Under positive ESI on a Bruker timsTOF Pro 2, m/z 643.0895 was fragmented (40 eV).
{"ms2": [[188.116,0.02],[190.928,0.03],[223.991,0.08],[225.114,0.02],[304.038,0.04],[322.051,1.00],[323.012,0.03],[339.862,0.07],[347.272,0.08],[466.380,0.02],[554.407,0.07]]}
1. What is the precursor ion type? [2M+H]+
2. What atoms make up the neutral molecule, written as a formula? C13H11N3O5S
3. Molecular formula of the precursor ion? C26H23N6O10S2+
